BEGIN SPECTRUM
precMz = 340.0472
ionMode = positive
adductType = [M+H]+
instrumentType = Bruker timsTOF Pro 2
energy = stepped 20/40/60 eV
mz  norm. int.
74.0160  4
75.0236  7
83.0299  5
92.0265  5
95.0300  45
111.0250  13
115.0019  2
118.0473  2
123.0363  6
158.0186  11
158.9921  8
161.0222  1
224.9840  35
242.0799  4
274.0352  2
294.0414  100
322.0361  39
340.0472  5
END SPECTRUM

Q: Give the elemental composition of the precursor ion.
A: C12H13F3NO5S+
Q: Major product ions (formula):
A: 322.0361 C12H11F3NO4S+; 294.0414 C11H11F3NO3S+; 224.9840 C7H4F3O3S+; 123.0363 C3H9NO2S+
Q: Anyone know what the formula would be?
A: C12H12F3NO5S
Q: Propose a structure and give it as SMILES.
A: O=C(O)C1CCN(S(=O)(=O)c2ccccc2OC(F)(F)F)C1
